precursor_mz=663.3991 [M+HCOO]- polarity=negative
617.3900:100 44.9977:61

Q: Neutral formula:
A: C34H50N8O3
Q: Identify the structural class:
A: Organoheterocyclic compounds / Pteridines and derivatives
Q: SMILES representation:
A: CCC1C(=O)N(C)c2cnc(Nc3ccc(C(=O)NC4CCC(N5CCN(CC6CC6)CC5)CC4)cc3OC)nc2N1C(C)C
Q: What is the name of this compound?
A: Volasertib
Q: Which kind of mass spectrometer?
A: Orbitrap ID-X
Q: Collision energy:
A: NCE 15
